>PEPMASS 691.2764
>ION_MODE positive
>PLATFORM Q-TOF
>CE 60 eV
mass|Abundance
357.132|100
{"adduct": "[2M+Na]+", "formula": "C19H18N4O2"}
